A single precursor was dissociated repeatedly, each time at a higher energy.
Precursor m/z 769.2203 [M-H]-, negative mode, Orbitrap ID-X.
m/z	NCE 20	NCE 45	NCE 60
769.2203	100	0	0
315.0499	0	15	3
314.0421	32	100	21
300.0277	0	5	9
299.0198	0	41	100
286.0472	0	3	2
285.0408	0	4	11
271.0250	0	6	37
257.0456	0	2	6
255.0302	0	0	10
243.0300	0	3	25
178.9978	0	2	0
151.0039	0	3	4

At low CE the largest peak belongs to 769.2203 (C34H41O20-); by high CE, 299.0198 (C15H7O7-) is largest.
1. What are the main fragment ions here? 315.0499 C16H11O7-; 314.0421 C16H10O7-; 299.0198 C15H7O7-; 285.0408 C15H9O6-; 271.0250 C14H7O6-
2. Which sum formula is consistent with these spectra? C34H42O20
3. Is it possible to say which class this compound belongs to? Phenylpropanoids and polyketides > Flavonoids > Flavonoid glycosides
4. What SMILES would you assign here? COc1cc(-c2oc3cc(O)cc(O)c3c(=O)c2OC2OC(COC3OC(C)C(O)C(O)C3O)C(O)C(O)C2OC2OC(C)C(O)C(O)C2O)ccc1O
5. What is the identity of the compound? Typhaneoside
